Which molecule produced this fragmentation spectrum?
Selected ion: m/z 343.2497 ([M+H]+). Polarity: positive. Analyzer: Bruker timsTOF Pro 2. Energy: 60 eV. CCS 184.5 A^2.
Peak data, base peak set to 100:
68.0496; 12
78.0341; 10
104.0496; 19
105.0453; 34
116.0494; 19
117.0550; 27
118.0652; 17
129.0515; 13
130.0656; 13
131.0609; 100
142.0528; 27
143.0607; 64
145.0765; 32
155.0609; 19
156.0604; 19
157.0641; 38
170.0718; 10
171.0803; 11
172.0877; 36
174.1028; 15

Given [M+H]+, one obtains M = 343.2497 - 1.0073 = 342.2424 Da.
Mass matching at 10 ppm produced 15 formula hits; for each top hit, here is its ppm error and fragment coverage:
C20H30N4O +1.3 ppm, 89%
C18H35N2O2P -3.5 ppm, 13%
C15H30F4N4 +5.2 ppm, 9%
C13H27FN10 +5.9 ppm, 37%
Top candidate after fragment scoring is C20H30N4O at +1.3 ppm with RDBE 8.
Can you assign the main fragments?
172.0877 C10H10N3+, loss of C10H21NO
155.0609 C10H7N2+, loss of C10H24N2O
145.0765 C9H9N2+, loss of C11H22N2O
143.0607 C9H7N2+, loss of C11H24N2O
142.0528 C9H6N2+, loss of C11H25N2O
131.0609 C8H7N2+, loss of C12H24N2O
105.0453 C6H5N2+, loss of C14H26N2O
Likely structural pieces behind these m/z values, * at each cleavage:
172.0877 *Cc1cn(C)nc1-c1cccnc1
Spectrum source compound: CCC(CC)C1CC(NCc2cn(C)nc2-c2cccnc2)CCO1, C20H30N4O.
